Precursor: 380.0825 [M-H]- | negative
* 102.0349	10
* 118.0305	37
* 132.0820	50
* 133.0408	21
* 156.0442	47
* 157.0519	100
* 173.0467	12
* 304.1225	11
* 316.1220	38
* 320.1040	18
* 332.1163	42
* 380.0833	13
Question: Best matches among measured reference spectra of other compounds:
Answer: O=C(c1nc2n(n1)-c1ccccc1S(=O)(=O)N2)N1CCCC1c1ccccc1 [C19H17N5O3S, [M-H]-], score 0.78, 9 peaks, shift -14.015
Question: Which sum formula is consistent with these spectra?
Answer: C18H15N5O3S
Question: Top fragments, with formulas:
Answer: 316.1220 C18H14N5O-; 157.0519 C8H5N4-; 132.0820 C9H10N-
Question: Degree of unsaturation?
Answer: 14
Question: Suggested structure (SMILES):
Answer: S1(=O)(=O)Nc2nc(C(=O)N3c4ccccc4CC3C)nn2-c2ccccc21
Question: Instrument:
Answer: Bruker timsTOF Pro 2
Question: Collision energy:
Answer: 40 eV
Question: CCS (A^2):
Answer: 188.8
